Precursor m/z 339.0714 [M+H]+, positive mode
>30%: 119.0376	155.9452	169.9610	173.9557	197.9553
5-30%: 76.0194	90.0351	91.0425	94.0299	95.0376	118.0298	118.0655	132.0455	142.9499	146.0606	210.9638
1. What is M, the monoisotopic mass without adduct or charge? 338.0630
2. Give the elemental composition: C15H19BrN2O2
3. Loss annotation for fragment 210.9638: C7H14NO
4. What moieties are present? amide, pyridine, pyrrolidine, aryl bromide
5. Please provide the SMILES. CC(C(=O)N1CCC(Oc2cncc(Br)c2)C1)C1CC1
6. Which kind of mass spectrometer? Bruker timsTOF Pro 2
7. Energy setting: 60 eV
